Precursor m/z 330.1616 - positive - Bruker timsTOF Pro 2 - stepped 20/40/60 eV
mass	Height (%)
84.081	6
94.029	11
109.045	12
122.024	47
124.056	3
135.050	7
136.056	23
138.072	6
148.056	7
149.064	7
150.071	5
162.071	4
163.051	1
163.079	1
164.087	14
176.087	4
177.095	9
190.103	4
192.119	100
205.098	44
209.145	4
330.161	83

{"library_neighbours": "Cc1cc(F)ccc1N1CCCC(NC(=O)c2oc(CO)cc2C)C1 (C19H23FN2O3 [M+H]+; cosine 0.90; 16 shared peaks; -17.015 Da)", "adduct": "[M+H]+", "candidate_formulas": "C18H20FN3O2 (+1.1 ppm), C16H25FNO3P (-3.9 ppm), C18H23N3OS (-5.7 ppm), C12H25ClFN3O4 (+7.8 ppm); 40 CHNOPSFCl formulas within 10 ppm", "formula": "C18H20FN3O2", "fragments": "205.098 C11H13N2O2+, 192.119 C12H15FN+, 164.087 C10H11FN+, 136.056 C8H7FN+, 122.024 C6H4NO2+", "diagnostic_ions": "109.045 = fluorobenzyl; 84.081 = tetrahydropyridinium (piperidine type)", "smiles": "Cc1cc(F)ccc1N1CCCC(NC(=O)c2ccc(O)nc2)C1"}
